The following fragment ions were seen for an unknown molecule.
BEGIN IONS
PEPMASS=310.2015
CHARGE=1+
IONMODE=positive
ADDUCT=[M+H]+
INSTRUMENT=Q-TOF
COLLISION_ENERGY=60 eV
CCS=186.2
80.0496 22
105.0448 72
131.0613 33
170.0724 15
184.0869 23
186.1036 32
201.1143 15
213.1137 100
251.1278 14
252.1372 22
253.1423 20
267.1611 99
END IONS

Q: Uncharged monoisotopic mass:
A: 309.1953
Q: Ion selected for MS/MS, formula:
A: C18H24N5+
Q: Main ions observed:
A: 267.1611 C16H19N4+; 252.1372 C15H16N4+; 213.1137 C12H13N4+; 186.1036 C11H12N3+; 184.0869 C11H10N3+; 131.0613 C8H7N2+; 105.0448 C6H5N2+; 80.0496 C5H6N+
Q: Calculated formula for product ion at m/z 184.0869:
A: C11H10N3+
Q: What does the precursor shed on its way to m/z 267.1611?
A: C2H5N
Q: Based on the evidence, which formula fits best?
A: C18H23N5
Q: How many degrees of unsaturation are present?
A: 10
Q: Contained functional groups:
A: secondary amine; aniline nitrogen; pyridine; pyrrolidine; pyrimidine
Q: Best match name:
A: 2-[6-ethyl-2-(pyridin-4-yl)pyrimidin-4-yl]-2,7-diazaspiro[4.4]nonane
Q: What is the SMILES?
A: CCc1cc(N2CCC3(CCNC3)C2)nc(-c2ccncc2)n1
